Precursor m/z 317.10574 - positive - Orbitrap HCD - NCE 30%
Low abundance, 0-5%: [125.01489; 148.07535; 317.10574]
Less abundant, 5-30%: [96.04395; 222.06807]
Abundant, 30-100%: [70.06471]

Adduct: [M+H]+
Candidate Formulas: C10H17ClN8S (-0.2 ppm), C17H17ClN2O2 (+1.9 ppm), C7H15ClF2N8O2 (+3.2 ppm), C9H21ClN4O4S (+4.0 ppm); 29 CHNOPSFCl formulas within 5 ppm
Formula: C17H17ClN2O2
Fragments: 222.06807 C12H13ClNO+; 148.07535 C9H10NO+; 125.01489 C7H6Cl+; 96.04395 C5H6NO+; 70.06471 C4H8N+
Groups: amide, benzene ring, pyridine, pyrrolidine, aryl chloride
Smiles: O=C(Cc1ccc(Cl)cc1)N1CCC(Oc2ccccn2)C1
